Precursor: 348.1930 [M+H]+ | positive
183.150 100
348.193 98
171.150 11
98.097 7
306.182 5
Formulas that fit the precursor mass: C11H25N9O2S (+1.5 ppm), C17H30ClNO4 (-1.8 ppm), C18H25N3O4 (+3.5 ppm), C15H26F5NO2 (-7.6 ppm); 34 CHNOPSFCl formulas within 10 ppm
Write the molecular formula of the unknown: C18H25N3O4
Note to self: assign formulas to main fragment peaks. 306.182 C16H24N3O3+, 183.150 C10H19N2O+, 171.150 C9H19N2O+
What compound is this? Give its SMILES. C1CN(C(C)C(=O)Nc2ccc3c(c2)OCO3)CCCCCNC1=O
Instrument: Bruker timsTOF Pro 2
Which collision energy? 20 eV
CCS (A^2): 185.9
